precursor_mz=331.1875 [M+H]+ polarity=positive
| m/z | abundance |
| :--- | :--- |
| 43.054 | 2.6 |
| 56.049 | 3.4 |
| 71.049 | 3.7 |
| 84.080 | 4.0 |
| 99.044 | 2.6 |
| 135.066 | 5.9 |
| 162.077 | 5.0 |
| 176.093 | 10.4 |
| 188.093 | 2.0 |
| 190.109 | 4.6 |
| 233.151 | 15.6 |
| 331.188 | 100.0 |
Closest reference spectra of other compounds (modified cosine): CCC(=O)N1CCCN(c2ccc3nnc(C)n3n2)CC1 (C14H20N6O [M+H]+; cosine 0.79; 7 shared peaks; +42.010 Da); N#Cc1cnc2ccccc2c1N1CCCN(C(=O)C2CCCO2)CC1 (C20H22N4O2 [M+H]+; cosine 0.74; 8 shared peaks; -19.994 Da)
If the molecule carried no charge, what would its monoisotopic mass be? 330.1804
Formulas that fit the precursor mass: C16H22N6O2 (-0.6 ppm), C18H25F3O2 (-1.3 ppm), C11H22F4N6O (+3.3 ppm), C21H27FS (-4.6 ppm); 16 CHNOPSFCl formulas within 5 ppm
Formula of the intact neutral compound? C16H22N6O2
What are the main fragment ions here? 233.151 C11H17N6+; 190.109 C9H12N5+; 176.093 C8H10N5+; 162.077 C7H8N5+; 135.066 C6H7N4+
Molecular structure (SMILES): Cc1nnc2ccc(N3CCCN(C(=O)C4CCOC4)CC3)nn12
Instrument: Orbitrap ID-X
CE: merged NCE 20/60
